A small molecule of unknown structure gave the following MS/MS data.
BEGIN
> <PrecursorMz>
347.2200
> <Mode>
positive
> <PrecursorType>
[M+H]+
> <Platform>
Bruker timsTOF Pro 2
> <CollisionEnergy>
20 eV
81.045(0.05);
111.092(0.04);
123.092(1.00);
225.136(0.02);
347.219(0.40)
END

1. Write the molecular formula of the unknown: C17H26N6O2
2. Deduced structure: Cc1noc(CN2CCCCC(NCc3cncn3C(C)C)C2=O)n1
